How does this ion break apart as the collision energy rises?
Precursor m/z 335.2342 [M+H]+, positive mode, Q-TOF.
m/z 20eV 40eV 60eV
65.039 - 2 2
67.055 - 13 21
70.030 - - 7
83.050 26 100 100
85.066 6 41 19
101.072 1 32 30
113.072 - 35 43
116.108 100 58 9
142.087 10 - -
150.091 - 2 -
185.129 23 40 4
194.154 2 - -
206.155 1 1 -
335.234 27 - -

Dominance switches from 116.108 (C6H14NO+) to 83.050 (C5H7O+) across the collision energy range.
{"fragments": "185.129 C9H17N2O2+, 142.087 C7H12NO2+, 116.108 C6H14NO+, 113.072 C5H9N2O+, 101.072 C4H9N2O+, 85.066 C5H9O+, 83.050 C5H7O+, 67.055 C5H7+", "formula": "C19H30N2O3", "smiles": "CN(C(=O)NCCOc1cccc(C(C)(C)C)c1)C1CCOCC1", "name": "1-[2-(3-tert-butylphenoxy)ethyl]-3-methyl-3-(oxan-4-yl)urea"}
